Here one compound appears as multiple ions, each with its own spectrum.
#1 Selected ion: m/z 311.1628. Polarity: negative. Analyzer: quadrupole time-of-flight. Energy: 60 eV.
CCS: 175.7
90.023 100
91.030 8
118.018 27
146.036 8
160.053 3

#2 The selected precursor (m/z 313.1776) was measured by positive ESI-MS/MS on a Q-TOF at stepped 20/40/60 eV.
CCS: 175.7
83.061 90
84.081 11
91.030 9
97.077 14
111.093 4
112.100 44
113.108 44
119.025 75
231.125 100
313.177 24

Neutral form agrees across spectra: 312.1701 from 311.1628 as [M-H]-, 312.1703 from 313.1776 as [M+H]+.
{"formula": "C16H20N6O", "fragments": "from the [M+H]+ precursor, 231.125 C12H15N4O+; 119.025 C6H3N2O+; 113.108 C6H13N2+; 112.100 C6H12N2+; 83.061 C4H7N2+", "smiles": "C1CN(CC)C(c2nccn2C)CN1C(=O)c1c[nH]c(C#N)c1"}
